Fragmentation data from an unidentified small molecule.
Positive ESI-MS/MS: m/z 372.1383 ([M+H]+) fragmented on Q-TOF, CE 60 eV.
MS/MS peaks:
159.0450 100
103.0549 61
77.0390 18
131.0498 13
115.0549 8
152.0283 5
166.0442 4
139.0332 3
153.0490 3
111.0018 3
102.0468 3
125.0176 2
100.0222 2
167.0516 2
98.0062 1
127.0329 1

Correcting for [M+H]+, the parent compound comes out at 372.1383 - 1.0073 = 371.1310 Da.
Within 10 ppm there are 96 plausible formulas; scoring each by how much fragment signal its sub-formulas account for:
C16H22FN3O4S -1.3 ppm, 99%
C19H21N3O3S +1.8 ppm, 99%
C18H23ClFNO4 +2.9 ppm, 98%
Coverage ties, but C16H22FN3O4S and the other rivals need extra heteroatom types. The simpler C19H21N3O3S is right (+1.8 ppm; RDBE 11).
Which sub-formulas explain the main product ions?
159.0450 C10H7O2+, loss of C9H15N3OS
131.0498 C9H7O+, loss of C10H15N3O2S
115.0549 C9H7+, loss of C10H15N3O3S
103.0549 C8H7+, loss of C11H15N3O3S
77.0390 C6H5+, loss of C13H17N3O3S; phenyl
For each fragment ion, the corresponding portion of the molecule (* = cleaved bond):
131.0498 *Cc1c(*)oc2ccccc12
Result: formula C19H21N3O3S, SMILES CCOCc1c(C(=O)N2CCN(c3nccs3)CC2)oc2ccccc12
Similar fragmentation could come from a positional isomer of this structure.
